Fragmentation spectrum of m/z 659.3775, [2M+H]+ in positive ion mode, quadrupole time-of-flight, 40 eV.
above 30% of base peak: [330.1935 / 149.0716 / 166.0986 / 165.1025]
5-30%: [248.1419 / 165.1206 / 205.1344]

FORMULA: C17H23N5O2
FRAGMENTS: 330.1935 C17H24N5O2+; 166.0986 C8H12N3O+; 149.0716 C8H9N2O+
GROUPS: amide; pyridine; pyrazole
SMILES: CN(C)c1ccc(C(=O)NC2CCCOC2c2cnn(C)c2)cn1
